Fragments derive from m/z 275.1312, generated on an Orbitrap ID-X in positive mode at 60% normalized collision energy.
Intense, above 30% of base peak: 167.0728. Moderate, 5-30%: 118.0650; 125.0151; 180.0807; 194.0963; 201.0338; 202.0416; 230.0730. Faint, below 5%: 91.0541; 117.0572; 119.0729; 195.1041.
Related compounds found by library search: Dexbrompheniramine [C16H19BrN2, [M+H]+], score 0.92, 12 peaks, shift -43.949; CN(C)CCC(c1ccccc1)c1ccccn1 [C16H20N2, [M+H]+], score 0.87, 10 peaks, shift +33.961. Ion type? [M+H]+. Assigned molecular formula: C16H19ClN2. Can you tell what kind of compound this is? Pheniramines. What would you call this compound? Dexchlorpheniramine. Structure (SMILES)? CN(C)CCC(c1ccc(Cl)cc1)c1ccccn1.
